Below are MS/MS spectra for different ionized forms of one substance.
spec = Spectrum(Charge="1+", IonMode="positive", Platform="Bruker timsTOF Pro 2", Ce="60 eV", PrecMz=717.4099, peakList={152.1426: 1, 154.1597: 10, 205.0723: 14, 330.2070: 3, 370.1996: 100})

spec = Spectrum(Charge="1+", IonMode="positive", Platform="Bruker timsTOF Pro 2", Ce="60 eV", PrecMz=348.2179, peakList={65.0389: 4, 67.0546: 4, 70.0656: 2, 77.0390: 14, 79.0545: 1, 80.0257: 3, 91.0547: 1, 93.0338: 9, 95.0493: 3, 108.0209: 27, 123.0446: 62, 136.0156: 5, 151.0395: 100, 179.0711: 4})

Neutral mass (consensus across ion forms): 347.2103 from 717.4099 as [2M+Na]+, 347.2106 from 348.2179 as [M+H]+
Which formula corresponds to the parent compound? C20H29NO4
Exercise: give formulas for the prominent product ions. from the [M+H]+ precursor, 179.0711 C10H11O3+; 151.0395 C8H7O3+; 123.0446 C7H7O2+; 93.0338 C6H5O+; 77.0390 C6H5+
Inferred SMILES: CCOc1ccc(C(=O)N2CCCC2C2CCCCC2O)cc1OC
What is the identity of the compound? 2-[1-(4-ethoxy-3-methoxybenzoyl)pyrrolidin-2-yl]cyclohexan-1-ol
